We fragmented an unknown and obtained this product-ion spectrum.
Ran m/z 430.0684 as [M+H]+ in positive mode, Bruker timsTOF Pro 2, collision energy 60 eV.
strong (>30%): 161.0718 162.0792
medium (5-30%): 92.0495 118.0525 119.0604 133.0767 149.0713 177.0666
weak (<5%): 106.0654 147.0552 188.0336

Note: [M+H]+ assumed; M = 430.0684 - 1.0073 = 429.0611 Da.
Accurate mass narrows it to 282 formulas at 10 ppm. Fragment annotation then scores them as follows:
C20H16NO8P -0.5 ppm, 100%
C15H8F5N7O3 +0.6 ppm, 100%
C19H12FN3O8 +0.7 ppm, 100%
C21H16ClNO7 -0.9 ppm, 100%
C17H14F3N3O5S +1.2 ppm, 100%
Fragment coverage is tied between C17H14F3N3O5S and C20H16NO8P; the assignment is C17H14F3N3O5S (+1.2 ppm, RDBE 11).
Fragment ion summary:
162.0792 C9H10N2O+, loss of C8H5F3NO4S
149.0713 C8H9N2O+, loss of C9H6F3NO4S
147.0552 C8H7N2O+, loss of C9H8F3NO4S
119.0604 C7H7N2+, loss of C10H8F3NO5S
118.0525 C7H6N2+, loss of C10H9F3NO5S
92.0495 C6H6N+, loss of C11H9F3N2O5S
With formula C17H14F3N3O5S, the structure that explains the spectrum is Cn1c(=O)n(C)c2cc(S(=O)(=O)Nc3ccc(C(=O)O)c(C(F)(F)F)c3)ccc21.
